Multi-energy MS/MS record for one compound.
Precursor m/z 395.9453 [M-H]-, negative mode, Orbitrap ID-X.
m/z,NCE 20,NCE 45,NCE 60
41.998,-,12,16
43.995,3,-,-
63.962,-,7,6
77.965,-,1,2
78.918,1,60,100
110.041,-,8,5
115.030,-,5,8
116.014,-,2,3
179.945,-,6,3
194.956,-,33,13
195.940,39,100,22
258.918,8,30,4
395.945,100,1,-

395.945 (C14H8BrFN3O3S-) is most intense at low collision energy but is overtaken by 78.918 (Br-) at high collision energy.
Q: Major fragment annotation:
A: 258.918 C7H4BrN2O2S-; 78.918 Br-; 41.998 CNO-
Q: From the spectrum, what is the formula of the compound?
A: C14H9BrFN3O3S
Q: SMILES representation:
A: c1cc(F)cnc1CC(=O)NS(=O)(=O)c1cc(Br)cc(C#N)c1
